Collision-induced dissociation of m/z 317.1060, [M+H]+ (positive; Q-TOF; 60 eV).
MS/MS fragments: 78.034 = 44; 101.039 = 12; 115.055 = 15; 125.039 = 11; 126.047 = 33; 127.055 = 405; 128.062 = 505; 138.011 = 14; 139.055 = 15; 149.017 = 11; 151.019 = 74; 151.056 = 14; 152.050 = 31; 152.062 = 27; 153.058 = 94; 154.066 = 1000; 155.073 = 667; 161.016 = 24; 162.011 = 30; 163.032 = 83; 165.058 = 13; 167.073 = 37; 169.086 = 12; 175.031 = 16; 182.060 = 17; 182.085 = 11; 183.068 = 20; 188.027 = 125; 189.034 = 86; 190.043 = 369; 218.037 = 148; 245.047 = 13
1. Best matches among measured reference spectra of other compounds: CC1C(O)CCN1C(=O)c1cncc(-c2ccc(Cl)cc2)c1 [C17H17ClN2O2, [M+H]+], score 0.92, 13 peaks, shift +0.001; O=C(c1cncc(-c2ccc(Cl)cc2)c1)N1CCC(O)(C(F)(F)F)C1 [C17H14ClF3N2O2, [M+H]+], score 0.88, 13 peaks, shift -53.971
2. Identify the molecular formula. C17H17ClN2O2
3. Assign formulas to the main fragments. 218.037 C12H9ClNO+; 190.043 C11H9ClN+; 188.027 C11H7ClN+; 155.073 C11H9N+; 154.066 C11H8N+; 153.058 C11H7N+; 152.050 C11H6N+; 78.034 C5H4N+
4. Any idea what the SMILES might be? CC1CN(C(=O)c2cncc(-c3ccc(Cl)cc3)c2)CCO1
5. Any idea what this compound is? (2R)-4-[5-(4-chlorophenyl)pyridine-3-carbonyl]-2-methylmorpholine
